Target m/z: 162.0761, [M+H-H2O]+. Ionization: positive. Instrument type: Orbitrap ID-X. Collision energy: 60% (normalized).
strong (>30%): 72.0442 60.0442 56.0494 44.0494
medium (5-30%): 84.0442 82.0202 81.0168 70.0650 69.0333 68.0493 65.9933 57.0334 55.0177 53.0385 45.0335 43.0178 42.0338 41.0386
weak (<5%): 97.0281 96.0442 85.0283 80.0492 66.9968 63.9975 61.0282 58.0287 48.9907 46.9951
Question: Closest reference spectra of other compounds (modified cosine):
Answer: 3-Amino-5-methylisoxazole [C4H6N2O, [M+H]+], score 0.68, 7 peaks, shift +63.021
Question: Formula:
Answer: C6H13NO5
Question: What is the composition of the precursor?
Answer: C6H12NO4+
Question: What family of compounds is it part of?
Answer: Organooxygen compounds / Carbohydrates and carbohydrate conjugates
Question: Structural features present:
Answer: alcohol, primary amine
Question: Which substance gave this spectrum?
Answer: 2-Amino-2-Deoxy-D-Glucopyranose
Question: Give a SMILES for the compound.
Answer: OC1OC(CO)C(O)C(O)C1N
Question: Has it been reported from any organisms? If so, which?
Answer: Escherichia coli
